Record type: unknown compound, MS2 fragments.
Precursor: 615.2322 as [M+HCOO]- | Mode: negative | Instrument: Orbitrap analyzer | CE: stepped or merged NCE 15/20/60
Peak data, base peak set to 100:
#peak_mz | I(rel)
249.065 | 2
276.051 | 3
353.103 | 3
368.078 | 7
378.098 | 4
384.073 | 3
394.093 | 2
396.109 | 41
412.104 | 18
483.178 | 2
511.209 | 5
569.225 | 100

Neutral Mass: 570.2339
Precursor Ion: C30H31N8O7-
Fragments: 569.225 C29H29N8O5-
Neutral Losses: CH2O2 (formic acid from the adduct) to 569.225
Formula: C29H30N8O5
Rdbe: 19
Groups: amide; tertiary amine; aniline nitrogen; benzene ring; pyridine; morpholine; imidazole
Smiles: CCn1c(-c2nonc2N)nc2cnc(Oc3cccc(NC(=O)c4ccc(OCCN5CCOCC5)cc4)c3)cc21
